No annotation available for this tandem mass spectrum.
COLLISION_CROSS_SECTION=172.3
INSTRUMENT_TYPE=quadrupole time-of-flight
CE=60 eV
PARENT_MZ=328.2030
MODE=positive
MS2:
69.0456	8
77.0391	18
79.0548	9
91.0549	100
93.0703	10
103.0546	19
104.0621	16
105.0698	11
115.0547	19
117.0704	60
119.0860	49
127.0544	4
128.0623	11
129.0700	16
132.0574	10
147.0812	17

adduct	[M+H]+
formula	C19H25N3O2
rdbe	9
smiles	OC1CC(Cn2ccnc2)CC1NCc1cccc2c1COCC2
